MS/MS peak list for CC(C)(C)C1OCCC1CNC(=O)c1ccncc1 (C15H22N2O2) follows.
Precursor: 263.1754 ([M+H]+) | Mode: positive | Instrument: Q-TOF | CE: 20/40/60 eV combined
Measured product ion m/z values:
tall, > 30 %: [263.1760 [C15H23N2O2+]]
medium, 5–30 %: [79.0420 [C5H5N+], 80.0498 [C5H6N+], 107.0373 [C6H5NO+], 123.0561 [C6H7N2O+], 135.0560 [C7H7N2O+], 137.0718 [C7H9N2O+], 139.1127 [C9H15O+]]
short, ≤ 5 %: [78.0342 [C5H4N+], 95.0608 [C5H7N2+], 96.0452 [C5H6NO+], 106.0292 [C6H4NO+]]
